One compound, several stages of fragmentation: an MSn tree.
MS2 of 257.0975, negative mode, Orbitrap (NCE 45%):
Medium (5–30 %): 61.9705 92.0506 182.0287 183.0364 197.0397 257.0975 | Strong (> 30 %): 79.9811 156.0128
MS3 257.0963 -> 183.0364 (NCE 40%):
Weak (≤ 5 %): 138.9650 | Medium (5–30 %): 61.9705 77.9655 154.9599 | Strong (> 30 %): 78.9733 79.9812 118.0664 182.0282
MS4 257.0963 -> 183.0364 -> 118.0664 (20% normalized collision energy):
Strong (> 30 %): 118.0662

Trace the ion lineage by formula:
C11H17N2O3S- -(C3H8NO)-> C8H9NO2S- -(HO2S)-> C8H8N-
adduct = [M-H]-
formula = C11H18N2O3S
smiles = CC(O)CNC(C)c1cccc(S(N)(=O)=O)c1
